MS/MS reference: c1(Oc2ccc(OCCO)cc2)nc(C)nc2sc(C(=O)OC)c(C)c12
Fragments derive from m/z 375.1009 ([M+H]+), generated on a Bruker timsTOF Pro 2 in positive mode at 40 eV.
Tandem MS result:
strong (>30%): 178.0872
medium (5-30%): 134.0608 164.0415 [C8H8N2S+] 222.0450 375.1011 [C18H19N2O5S+]
weak (<5%): 93.0335 [C6H5O+] 198.0235 330.0669 [C16H14N2O4S+] 331.0724 [C16H15N2O4S+]
